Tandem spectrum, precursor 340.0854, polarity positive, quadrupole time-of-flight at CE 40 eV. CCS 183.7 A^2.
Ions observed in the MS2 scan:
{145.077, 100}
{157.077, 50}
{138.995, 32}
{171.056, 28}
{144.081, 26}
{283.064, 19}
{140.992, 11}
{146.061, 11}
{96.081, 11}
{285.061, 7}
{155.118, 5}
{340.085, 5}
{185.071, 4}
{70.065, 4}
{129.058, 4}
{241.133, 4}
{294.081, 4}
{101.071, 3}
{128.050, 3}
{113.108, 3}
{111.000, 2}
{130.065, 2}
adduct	[M+H]+
neutral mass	339.0775
precursor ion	C18H15ClN3O2+
fragments	294.081 C17H13ClN3+; 185.071 C11H9N2O+; 171.056 C10H7N2O+; 157.077 C10H9N2+; 146.061 C9H8NO+; 145.077 C9H9N2+; 138.995 C7H4ClO+; 129.058 C9H7N+
formula	C18H14ClN3O2
rdbe	13
groups	amide, benzene ring, pyridine, aryl chloride
smiles	O=C(CNC(=O)c1ccccc1Cl)Nc1ccc2ncccc2c1
